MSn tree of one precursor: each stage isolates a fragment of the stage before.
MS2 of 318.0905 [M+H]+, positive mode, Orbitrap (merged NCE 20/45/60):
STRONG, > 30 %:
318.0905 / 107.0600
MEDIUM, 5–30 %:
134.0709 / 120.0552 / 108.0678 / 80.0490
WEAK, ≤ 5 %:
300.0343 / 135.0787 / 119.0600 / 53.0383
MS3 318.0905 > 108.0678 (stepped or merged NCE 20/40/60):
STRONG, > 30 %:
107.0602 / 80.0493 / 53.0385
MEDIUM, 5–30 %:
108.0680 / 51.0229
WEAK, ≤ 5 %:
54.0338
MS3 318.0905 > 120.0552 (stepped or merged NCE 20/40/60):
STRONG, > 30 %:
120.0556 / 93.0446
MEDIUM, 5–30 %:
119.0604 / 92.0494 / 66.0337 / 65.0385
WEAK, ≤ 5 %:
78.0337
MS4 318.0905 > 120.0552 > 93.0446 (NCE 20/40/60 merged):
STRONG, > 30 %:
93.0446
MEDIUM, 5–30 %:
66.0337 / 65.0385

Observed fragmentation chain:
C15H16N3O3S+ -(C9H8NO3S)-> C6H8N2+
C15H16N3O3S+ -(C9H10O3S)-> C6H6N3+ -(CHN)-> C5H5N2+
Elemental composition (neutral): C15H15N3O3S
Translate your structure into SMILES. c1ncnc2c1CN(S(=O)(=O)c1ccc(C(C)=O)cc1)CC2
